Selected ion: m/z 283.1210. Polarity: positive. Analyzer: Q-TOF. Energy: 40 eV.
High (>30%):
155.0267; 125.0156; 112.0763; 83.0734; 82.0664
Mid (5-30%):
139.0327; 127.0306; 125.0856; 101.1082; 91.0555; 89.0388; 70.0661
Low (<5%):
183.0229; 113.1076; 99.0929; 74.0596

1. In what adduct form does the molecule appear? [M+H]+
2. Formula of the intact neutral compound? C14H19ClN2O2
3. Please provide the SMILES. Cc1cc(OCC(=O)N2CCC(CN)C2)ccc1Cl
